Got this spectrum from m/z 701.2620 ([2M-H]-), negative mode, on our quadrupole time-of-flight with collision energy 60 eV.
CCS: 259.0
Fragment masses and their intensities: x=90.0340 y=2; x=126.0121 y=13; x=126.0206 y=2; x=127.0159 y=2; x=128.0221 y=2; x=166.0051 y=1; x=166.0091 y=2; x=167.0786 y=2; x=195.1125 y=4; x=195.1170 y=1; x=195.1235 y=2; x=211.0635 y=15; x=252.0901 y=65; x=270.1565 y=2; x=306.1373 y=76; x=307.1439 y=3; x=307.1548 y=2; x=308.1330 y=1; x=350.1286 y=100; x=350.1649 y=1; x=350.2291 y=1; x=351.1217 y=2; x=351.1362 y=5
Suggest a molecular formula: C17H22ClN3O3
What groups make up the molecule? carboxylic acid; amide; tertiary amine; benzene ring; piperazine; aryl chloride
SMILES: O=C(CN1CCN(C(C(=O)O)C2CC2)CC1)Nc1ccccc1Cl
Name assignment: 2-(4-{[(2-chlorophenyl)carbamoyl]methyl}piperazin-1-yl)-2-cyclopropylacetic acid
